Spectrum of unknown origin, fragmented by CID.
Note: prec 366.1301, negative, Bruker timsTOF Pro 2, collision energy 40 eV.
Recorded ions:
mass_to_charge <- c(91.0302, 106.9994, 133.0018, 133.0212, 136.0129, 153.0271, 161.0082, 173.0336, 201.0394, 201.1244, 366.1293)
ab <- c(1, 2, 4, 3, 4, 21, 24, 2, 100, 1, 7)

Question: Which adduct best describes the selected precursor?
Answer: [M-H]-
Question: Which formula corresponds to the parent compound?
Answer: C15H16F3N7O
Question: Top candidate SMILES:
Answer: n1(C)cc(CCCNC(=O)c2cc(C)nc3nc(C(F)(F)F)nn23)cn1
